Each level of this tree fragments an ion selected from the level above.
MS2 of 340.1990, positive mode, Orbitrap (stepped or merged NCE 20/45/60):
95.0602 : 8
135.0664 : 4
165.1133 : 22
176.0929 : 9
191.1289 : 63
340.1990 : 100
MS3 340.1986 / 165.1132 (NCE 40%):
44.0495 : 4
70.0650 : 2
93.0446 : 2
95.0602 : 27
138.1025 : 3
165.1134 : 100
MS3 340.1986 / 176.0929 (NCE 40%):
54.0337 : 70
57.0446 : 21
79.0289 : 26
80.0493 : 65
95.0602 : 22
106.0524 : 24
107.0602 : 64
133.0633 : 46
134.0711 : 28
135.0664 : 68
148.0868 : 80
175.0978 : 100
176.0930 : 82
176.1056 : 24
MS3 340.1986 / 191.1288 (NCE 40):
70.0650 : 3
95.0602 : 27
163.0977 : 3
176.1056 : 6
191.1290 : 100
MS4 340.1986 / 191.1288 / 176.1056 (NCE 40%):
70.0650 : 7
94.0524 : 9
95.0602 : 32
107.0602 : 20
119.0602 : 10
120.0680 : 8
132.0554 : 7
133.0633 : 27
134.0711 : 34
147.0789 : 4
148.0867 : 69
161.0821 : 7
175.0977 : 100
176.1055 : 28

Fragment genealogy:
C16H22N9+, minus C8H9N5 gives C8H13N4+
C16H22N9+, minus C8H12N4 gives C8H10N5+
C16H22N9+, minus C6H7N5 gives C10H15N4+, minus CH3 gives C9H12N4+
adduct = [M+H]+
formula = C16H21N9
smiles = Cc1nnc2ccc(N3CCN(c4cc(N(C)C)ncn4)CC3)nn12
